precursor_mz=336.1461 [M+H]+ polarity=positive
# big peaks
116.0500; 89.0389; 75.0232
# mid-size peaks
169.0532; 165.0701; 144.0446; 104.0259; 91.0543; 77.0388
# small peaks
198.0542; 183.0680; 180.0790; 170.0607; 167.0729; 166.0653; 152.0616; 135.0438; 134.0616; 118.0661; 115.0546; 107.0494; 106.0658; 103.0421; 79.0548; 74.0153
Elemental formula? C18H17N5O2. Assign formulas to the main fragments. 169.0532 C9H5N4+; 144.0446 C9H6NO+; 116.0500 C8H6N+; 91.0543 C7H7+; 89.0389 C7H5+; 79.0548 C6H7+; 77.0388 C6H5+; 75.0232 C6H3+. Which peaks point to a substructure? 77.0388 = phenyl. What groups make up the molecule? amide; benzene ring. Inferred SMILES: CNC(=O)c1ccc(NC(=O)c2cccc(-n3ccnn3)c2)c(C)c1. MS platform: Bruker timsTOF Pro 2. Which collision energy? 60 eV. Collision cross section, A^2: 174.6.
